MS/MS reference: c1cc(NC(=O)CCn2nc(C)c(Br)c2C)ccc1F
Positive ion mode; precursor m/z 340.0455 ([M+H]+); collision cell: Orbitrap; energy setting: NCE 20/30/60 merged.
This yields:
m/z (Th)	height	ion
55.0177	45	C3H3O+
112.0554	23	C6H7FN+
124.0554	17	C7H7FN+
148.0554	12	C9H7FN+
166.0662	100	C9H9FNO+
174.9864	65	C5H8BrN2+
228.9971	79	C8H10BrN2O+
340.0448	20	C14H16BrFN3O+
